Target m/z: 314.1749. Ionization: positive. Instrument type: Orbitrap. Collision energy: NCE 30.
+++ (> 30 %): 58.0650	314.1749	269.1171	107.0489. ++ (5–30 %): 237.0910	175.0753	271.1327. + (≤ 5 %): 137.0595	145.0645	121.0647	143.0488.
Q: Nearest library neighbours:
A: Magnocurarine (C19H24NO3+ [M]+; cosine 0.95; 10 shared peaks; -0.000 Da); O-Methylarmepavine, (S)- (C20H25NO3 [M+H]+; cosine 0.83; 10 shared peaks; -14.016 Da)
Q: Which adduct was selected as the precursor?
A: [M]+
Q: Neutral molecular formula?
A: C19H24NO3+
Q: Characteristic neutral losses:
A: C2H7N (dimethylamine or ethylamine) to 269.1171
Q: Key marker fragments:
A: 121.0647 = methoxybenzyl; 107.0489 = hydroxybenzyl; 58.0650 = dimethyliminium
Q: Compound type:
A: Organoheterocyclic compounds / Isoquinolines and derivatives
Q: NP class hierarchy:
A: Alkaloids / Tyrosine alkaloids
Q: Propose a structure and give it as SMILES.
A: COc1cc2c(cc1O)CC[N+](C)(C)C2Cc1ccc(O)cc1
Q: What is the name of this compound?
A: Lotusine
Q: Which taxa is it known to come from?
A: Nelumbo nucifera, Magnolia officinalis
